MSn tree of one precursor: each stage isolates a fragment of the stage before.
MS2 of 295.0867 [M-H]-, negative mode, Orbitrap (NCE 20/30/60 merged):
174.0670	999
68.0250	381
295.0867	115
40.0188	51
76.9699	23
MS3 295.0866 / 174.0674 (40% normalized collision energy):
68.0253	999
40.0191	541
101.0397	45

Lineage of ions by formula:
C12H15N4O3S-, minus C3H7NO2S gives C9H8N3O-
FORMULA: C12H16N4O3S
SMILES: c1ccc(C(O)c2cn(CCNS(C)(=O)=O)nn2)cc1
